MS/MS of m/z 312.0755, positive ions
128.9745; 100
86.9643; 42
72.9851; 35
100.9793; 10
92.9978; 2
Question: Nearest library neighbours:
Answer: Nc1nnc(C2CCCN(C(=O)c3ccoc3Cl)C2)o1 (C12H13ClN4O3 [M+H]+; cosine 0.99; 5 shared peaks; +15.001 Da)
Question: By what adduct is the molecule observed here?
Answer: [M+H]+
Question: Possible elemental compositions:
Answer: C9H15F2N5OS2 (-1.2 ppm), C13H14ClN3O4 (+3.0 ppm), C8H15Cl2N7O2 (+5.8 ppm), C9H12F3N5O2S (+5.9 ppm), C10H14FNO9 (+9.5 ppm); 61 CHNOPSFCl formulas within 10 ppm
Question: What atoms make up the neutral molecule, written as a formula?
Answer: C13H14ClN3O4
Question: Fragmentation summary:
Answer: 128.9745 C5H2ClO2+; 100.9793 C4H2ClO+; 72.9851 C3H2Cl+
Question: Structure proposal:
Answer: C(=O)(c1ccoc1Cl)N1CC(C)OC(c2nnc(C)o2)C1
Question: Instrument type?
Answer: Bruker timsTOF Pro 2
Question: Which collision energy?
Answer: 60 eV
